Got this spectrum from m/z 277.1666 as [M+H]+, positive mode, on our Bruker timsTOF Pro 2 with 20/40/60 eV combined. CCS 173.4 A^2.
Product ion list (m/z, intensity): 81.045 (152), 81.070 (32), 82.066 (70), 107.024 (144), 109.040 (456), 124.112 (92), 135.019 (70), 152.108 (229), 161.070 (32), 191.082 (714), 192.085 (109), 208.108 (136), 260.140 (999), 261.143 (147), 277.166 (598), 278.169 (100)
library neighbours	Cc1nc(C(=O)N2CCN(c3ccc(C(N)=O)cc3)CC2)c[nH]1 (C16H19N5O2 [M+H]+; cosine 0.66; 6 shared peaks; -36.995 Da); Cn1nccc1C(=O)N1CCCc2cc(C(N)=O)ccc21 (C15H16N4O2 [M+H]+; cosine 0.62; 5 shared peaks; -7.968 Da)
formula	C14H20N4O2
precursor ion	C14H21N4O2+
fragments	260.140 C14H18N3O2+, 191.082 C10H11N2O2+, 152.108 C9H14NO+, 109.040 C5H5N2O+, 81.045 C4H5N2+
name	(2R,3R)-N-(5-carbamoyl-1H-pyrrol-3-yl)-2-cyclopropylpiperidine-3-carboxamide
smiles	NC(=O)c1cc(NC(=O)C2CCCNC2C2CC2)c[nH]1
